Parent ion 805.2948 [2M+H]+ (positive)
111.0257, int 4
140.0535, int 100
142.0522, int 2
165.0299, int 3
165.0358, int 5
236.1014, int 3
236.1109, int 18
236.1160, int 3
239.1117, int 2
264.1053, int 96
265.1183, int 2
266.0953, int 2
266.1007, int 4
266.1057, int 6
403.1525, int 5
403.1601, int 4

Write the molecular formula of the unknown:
C21H26N2O2S2
Interpreted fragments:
264.1053 C14H18NO2S+, 236.1109 C13H18NOS+, 140.0535 C7H10NS+
Write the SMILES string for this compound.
C1CCc2c(C(=O)NC(CCC)C(=O)N3CCc4sccc4C3)csc2C1
MS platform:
Bruker timsTOF Pro 2
Collision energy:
40 eV
CCS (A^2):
275.1
